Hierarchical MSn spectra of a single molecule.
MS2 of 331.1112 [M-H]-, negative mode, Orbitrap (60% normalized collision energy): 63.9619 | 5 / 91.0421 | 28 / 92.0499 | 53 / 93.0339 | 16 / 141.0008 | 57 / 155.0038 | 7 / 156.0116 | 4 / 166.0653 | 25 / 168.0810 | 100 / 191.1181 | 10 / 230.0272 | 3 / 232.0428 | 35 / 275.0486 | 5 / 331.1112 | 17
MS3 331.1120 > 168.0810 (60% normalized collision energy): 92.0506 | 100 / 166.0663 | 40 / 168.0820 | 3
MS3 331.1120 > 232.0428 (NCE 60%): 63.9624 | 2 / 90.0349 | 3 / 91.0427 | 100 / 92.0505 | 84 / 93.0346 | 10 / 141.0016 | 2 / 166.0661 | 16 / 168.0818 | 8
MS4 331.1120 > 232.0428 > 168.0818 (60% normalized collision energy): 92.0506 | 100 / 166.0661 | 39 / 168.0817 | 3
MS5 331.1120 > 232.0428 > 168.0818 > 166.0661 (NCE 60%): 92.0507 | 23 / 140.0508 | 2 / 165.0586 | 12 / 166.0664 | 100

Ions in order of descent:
C17H19N2O3S- -(C5H9NO)-> C12H10NO2S-
Q: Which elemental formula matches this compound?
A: C17H20N2O3S
Q: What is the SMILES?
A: CCC(C)NC(=O)c1ccccc1NS(=O)(=O)c1ccccc1
